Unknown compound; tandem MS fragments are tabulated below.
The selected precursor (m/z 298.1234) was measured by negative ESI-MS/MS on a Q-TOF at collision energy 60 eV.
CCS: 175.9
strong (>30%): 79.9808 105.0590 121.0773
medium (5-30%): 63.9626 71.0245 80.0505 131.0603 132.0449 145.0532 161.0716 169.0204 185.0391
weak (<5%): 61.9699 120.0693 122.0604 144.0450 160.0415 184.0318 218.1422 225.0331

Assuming [M-H]-, what neutral mass results? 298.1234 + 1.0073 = 299.1307 Da.
Candidate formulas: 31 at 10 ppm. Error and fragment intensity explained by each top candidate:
C13H21N3O3S +1.0 ppm, 97%
C10H22FN3O4S -2.8 ppm, 59%
C14H14FN7 +4.0 ppm, 60%
Under C13H21N3O3S, m/z 79.9808 reads as H2NO2S-; under C14H14FN7 it has no valid formula.
Formula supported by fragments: C13H21N3O3S, +1.0 ppm, RDBE 5.
Top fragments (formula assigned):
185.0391 C7H9N2O2S-, loss of C6H11NO
161.0716 C9H9N2O-, loss of C4H11NO2S
145.0532 C9H7NO-, loss of C4H13N2O2S
105.0590 C7H7N-, loss of C6H13N2O3S
80.0505 C5H6N-, loss of C8H14N2O3S
79.9808 H2NO2S-, loss of C13H18N2O
63.9626 O2S-, loss of C13H20N3O
Assign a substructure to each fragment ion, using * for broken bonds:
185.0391 *Nc1cc(C)cc(S(N)(=O)=O)c1
161.0716 *c1cc(C)cc(NC(=O)C(*)N)c1
105.0590 *Nc1cc(*)cc(C)c1
79.9808 *S(N)(=O)=O
Compound: Cc1cc(NC(=O)C(N)C(C)(C)C)cc(S(N)(=O)=O)c1; Formula: C13H21N3O3S
